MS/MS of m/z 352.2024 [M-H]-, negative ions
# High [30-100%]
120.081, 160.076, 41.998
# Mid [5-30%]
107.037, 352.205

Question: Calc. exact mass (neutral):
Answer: 353.2103
Question: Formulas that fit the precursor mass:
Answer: C13H31N5O4S (0.0 ppm), C16H28ClN7 (+0.6 ppm), C21H27N3O2 (-1.8 ppm), C14H24FN9O (+2.5 ppm), C14H32N3O5P (+4.9 ppm); 15 CHNOPSFCl formulas within 5 ppm
Question: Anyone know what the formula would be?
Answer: C21H27N3O2
Question: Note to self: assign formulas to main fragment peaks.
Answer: 160.076 C10H10NO-, 120.081 C8H10N-, 41.998 CNO-
Question: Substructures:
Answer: amide, methoxy, aniline nitrogen, benzene ring, pyrrolidine
Question: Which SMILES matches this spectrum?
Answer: COc1ccccc1N1CCC(CNC(=O)c2cc3c([nH]2)CCCC3)C1
Question: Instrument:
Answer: Orbitrap ID-X
Question: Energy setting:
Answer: NCE 45%
